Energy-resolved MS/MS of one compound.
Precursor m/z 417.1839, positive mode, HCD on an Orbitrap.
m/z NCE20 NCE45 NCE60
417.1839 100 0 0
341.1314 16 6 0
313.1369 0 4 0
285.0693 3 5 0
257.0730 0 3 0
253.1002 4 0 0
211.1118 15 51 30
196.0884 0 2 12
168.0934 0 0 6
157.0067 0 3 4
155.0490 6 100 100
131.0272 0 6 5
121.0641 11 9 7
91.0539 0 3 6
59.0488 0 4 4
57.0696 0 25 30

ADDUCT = [M+H]+
FORMULA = C22H28N2O4S
SMILES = COCCOC(=O)C1=C(C)N=C2SC(C)C(=O)N2C1c1ccc(C(C)(C)C)cc1
